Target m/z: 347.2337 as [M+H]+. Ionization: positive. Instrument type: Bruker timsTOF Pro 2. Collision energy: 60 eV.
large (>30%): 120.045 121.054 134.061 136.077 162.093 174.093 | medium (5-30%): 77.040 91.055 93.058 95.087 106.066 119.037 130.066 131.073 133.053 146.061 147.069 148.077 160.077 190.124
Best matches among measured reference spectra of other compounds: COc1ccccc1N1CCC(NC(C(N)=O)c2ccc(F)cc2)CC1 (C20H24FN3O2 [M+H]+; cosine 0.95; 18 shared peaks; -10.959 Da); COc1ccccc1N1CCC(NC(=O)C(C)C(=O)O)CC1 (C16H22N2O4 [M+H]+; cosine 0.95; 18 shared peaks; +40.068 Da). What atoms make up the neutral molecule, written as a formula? C20H30N2O3. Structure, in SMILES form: CCC1CC(C(=O)NC2CCN(c3ccccc3OC)CC2)CCO1. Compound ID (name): 2-ethyl-N-[1-(2-methoxyphenyl)piperidin-4-yl]oxane-4-carboxamide.
